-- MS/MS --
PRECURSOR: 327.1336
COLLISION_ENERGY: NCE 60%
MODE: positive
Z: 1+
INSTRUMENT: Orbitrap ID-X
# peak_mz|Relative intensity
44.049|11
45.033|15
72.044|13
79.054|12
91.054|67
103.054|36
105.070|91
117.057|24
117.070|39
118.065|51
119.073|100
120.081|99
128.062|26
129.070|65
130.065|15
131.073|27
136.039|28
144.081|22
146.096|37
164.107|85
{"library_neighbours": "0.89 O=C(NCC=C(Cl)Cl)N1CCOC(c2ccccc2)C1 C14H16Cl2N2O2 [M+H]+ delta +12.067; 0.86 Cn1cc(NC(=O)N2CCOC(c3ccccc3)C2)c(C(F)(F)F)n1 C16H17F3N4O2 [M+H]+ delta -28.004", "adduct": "[M+H]+", "neutral_mass": "326.1267", "formula": "C18H18N2O4", "smiles": "c1(C2CN(C(=O)Nc3ccc4c(c3)OCO4)CCO2)ccccc1"}
